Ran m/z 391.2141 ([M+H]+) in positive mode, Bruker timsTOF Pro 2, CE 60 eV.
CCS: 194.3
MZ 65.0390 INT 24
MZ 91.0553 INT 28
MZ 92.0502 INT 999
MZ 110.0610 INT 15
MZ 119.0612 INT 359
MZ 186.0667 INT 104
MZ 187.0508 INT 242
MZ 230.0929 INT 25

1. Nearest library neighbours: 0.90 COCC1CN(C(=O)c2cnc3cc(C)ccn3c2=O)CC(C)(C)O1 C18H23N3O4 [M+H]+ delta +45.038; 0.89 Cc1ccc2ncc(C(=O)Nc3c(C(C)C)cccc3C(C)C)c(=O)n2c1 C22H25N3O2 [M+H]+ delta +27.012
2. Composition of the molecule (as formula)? C23H26N4O2
3. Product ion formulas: 187.0508 C10H7N2O2+; 186.0667 C10H8N3O+; 119.0612 C7H7N2+; 92.0502 C6H6N+
4. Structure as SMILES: Cc1ccn2c(=O)c(C(=O)N3CCN(Cc4ccccc4)CCC3C)cnc2c1
